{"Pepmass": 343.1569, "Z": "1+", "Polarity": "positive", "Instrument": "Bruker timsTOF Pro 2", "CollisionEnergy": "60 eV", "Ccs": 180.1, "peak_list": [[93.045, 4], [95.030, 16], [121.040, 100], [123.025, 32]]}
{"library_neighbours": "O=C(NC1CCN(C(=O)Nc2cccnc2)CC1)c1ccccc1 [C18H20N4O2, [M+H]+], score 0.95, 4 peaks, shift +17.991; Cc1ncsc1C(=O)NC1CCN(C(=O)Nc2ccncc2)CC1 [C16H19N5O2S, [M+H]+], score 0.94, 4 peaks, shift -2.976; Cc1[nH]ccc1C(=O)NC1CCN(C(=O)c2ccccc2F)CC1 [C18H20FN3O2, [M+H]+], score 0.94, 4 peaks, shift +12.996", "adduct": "[M+H]+", "candidate_formulas": "C15H28F2O2S2 (-0.7 ppm), C18H19FN4O2 (+1.2 ppm), C15H25F3O3S (+5.8 ppm), C12H24ClFN4O4 (+7.6 ppm); 53 CHNOPSFCl formulas within 10 ppm", "formula": "C18H19FN4O2", "smiles": "O=C(Nc1ccncc1)N1CCCN(C(=O)c2ccc(F)cc2)CC1"}
